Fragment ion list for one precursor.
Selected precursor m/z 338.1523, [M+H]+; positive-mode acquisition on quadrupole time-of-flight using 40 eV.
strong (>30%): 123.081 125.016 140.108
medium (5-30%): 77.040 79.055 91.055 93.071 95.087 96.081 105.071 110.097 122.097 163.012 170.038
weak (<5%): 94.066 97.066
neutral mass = 337.1445
precursor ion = C18H25ClNO3+
fragments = 140.108 C8H14NO+, 125.016 C7H6Cl+, 123.081 C8H11O+
diagnostic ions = 125.016 = chlorobenzyl, 91.055 = benzyl/tropylium, 77.040 = phenyl
formula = C18H24ClNO3
rdbe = 7
groups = amide; benzene ring; aryl chloride
smiles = CCOC1CC(NC(=O)Cc2ccccc2Cl)C12CCOCC2
name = 2-(2-chlorophenyl)-N-[(1R,3R)-3-ethoxy-7-oxaspiro[3.5]nonan-1-yl]acetamide
